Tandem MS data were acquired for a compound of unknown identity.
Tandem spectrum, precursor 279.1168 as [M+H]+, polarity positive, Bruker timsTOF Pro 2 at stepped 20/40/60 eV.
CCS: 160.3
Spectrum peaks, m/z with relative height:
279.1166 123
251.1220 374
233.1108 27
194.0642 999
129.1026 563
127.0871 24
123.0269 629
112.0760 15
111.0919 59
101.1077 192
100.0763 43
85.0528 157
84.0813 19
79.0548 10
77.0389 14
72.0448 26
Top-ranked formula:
C14H18N2O2S
2D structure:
CCC1C(=O)NCCN1C(=O)CSc1ccccc1
